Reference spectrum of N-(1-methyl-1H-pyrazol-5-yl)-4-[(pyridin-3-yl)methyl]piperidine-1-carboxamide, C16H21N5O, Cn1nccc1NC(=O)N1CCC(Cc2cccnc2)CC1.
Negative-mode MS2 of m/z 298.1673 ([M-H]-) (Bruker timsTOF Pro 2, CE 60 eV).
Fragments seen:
strong (>30%): 92.051 [C6H6N-] 116.050 [C8H6N-] 118.066 [C8H8N-]
medium (5-30%): 107.013 [C4HN3O-]
weak (<5%): 81.034 [C5H5O-] 91.055 [C7H7-] 94.041 [C4H4N3-] 96.058 [C4H6N3-] 122.034 [C5H4N3O-]
CCS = 180.6
